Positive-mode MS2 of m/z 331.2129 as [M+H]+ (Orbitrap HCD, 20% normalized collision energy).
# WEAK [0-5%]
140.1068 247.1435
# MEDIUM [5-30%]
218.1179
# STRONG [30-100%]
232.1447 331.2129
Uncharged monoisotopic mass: 330.2056. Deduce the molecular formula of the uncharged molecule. C18H26N4O2. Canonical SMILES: O=C(CN1CC2CCCC2(c2nnc(C3CC3)o2)C1)NCC1CC1.
